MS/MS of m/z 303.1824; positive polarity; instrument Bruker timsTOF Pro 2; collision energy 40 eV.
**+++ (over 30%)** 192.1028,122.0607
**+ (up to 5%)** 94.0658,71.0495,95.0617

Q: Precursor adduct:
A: [M+H]+
Q: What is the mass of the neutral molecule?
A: 302.1743
Q: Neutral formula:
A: C16H22N4O2
Q: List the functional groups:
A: amide; imidazole
Q: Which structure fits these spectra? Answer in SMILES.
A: Cc1cc(C(=O)NCc2nccn2C)c(C)n1C1CCOC1
